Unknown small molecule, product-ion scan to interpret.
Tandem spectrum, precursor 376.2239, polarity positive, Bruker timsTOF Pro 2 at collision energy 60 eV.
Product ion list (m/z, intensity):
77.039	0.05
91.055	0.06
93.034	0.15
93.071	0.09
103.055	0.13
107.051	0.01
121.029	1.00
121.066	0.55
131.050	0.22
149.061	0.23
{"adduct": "[M+H]+", "neutral_mass": "375.2158", "fragments": "149.061 C9H9O2+, 121.066 C8H9O+, 121.029 C7H5O2+", "diagnostic_ions": "77.039 = phenyl", "formula": "C20H29N3O4", "smiles": "CCOc1ccccc1C(=O)N1CCCC1C(=O)NCC1CN(C)CCO1"}
